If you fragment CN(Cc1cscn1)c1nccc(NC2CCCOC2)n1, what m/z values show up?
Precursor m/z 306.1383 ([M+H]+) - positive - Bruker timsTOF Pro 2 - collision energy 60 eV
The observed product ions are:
70.9953	54
95.0482	17
98.0065	100	C4H4NS+
123.0679	6	C5H7N4+
125.0830	15	C5H9N4+
149.0825	9	C7H9N4+
163.0981	7	C8H11N4+
CCS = 173.2
